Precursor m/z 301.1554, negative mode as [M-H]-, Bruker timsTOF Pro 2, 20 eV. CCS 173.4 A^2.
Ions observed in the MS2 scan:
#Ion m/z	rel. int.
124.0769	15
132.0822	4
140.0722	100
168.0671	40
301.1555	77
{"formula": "C17H22N2O3", "smiles": "CC1Cc2ccccc2N1C(=O)CN1CCCC(C(=O)O)C1"}
